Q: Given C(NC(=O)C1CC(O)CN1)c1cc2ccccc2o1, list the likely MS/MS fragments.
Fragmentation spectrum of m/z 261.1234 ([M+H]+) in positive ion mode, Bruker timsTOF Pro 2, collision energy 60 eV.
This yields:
68.049|216 C4H6N+; 77.039|706 C6H5+; 86.060|127 C4H8NO+; 102.047|77 C8H6+; 103.054|368 C8H7+; 105.034|103; 131.050|999 C9H7O+
Collision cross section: 166.2
